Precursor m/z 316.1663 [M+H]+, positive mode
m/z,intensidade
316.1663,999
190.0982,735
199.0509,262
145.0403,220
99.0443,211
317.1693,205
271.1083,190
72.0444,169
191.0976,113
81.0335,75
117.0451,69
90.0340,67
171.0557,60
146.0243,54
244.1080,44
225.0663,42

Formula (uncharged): C17H21N3O3. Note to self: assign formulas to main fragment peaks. 199.0509 C11H7N2O2+, 190.0982 C10H12N3O+, 145.0403 C8H5N2O+. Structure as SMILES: CCOC1CC(c2nc(-c3cccc(C(=O)N(C)C)c3)no2)C1. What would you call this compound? 3-[5-(3-ethoxycyclobutyl)-1,2,4-oxadiazol-3-yl]-N,N-dimethylbenzamide. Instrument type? Bruker timsTOF Pro 2. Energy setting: 20/40/60 eV combined. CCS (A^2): 187.6.
